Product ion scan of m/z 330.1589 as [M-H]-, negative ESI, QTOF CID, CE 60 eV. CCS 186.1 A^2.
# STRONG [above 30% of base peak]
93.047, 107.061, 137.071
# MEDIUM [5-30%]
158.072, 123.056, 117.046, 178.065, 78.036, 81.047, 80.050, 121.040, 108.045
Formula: C16H21N5O3
Groups: alcohol, aniline nitrogen, pyridine, pyrrolidine, pyrimidine
Smiles: Cn1c(N2CCC(Nc3ccnc(CO)c3)C2)cc(=O)n(C)c1=O
